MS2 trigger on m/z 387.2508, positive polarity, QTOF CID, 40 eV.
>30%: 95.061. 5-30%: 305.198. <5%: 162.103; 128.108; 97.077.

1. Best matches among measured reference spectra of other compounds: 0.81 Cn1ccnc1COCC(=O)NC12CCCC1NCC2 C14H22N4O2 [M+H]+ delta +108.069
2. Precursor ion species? [M+H]+
3. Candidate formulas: C12H32ClFN10O (+0.5 ppm), C20H30N6O2 (+1.3 ppm), C19H34F4O3 (-2.3 ppm), C22H36F2OS (-5.1 ppm), C12H35ClN10S (-5.2 ppm); 44 CHNOPSFCl formulas within 10 ppm
4. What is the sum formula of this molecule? C20H30N6O2
5. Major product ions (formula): 305.198 C16H25N4O2+; 162.103 C9H12N3+; 95.061 C5H7N2+
6. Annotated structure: O1CCN(C(=O)C2CN(Cc3cncn3C)CC2c2cnn(C)c2)C(C)(C)C1
